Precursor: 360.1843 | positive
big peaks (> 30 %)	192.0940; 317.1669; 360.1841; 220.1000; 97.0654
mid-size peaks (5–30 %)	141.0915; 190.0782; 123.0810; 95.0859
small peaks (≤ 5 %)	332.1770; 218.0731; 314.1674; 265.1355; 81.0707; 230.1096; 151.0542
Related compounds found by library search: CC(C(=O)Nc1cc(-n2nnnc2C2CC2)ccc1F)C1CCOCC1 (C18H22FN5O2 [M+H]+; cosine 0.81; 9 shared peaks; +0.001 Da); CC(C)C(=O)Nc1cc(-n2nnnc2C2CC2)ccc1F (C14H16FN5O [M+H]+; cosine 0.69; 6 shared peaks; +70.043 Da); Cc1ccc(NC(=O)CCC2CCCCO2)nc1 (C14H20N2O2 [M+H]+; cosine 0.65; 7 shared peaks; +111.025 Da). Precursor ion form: [M+H]+. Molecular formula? C18H22FN5O2. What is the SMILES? O=C(CCC1CCCOC1)Nc1cc(-n2nnnc2C2CC2)ccc1F. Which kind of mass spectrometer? Bruker timsTOF Pro 2. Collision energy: 20 eV.
